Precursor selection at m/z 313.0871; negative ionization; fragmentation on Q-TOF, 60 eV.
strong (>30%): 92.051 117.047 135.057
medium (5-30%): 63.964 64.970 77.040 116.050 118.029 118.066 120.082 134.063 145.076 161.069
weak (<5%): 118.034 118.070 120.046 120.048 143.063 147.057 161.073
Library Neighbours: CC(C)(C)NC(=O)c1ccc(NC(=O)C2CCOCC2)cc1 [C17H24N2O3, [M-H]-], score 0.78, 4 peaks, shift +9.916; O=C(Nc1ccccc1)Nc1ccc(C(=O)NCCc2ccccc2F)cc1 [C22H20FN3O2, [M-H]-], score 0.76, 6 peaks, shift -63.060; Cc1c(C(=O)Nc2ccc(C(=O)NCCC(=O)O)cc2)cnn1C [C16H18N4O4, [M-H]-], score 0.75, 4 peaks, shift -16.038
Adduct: [M-H]-
Candidate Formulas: C13H24ClFOS2 (+0.8 ppm), C9H14F4N6S (+2.2 ppm), C13H18N2O5S (+2.3 ppm), C11H23O6PS (-2.9 ppm), C13H15FN2O6 (+9.4 ppm); 62 CHNOPSFCl formulas within 10 ppm
Formula: C13H18N2O5S
Smiles: C(CNC(=O)c1ccc(S(=O)(=O)NCC)cc1)C(=O)OC
